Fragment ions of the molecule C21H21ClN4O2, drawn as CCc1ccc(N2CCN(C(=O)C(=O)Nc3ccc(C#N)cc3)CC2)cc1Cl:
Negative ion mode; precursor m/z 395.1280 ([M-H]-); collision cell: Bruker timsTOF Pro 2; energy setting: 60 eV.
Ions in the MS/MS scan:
strong (>30%): 117.0459 [C7H5N2-] 143.0257 [C8H3N2O-]
medium (5-30%): 115.0303 [C7H3N2-]
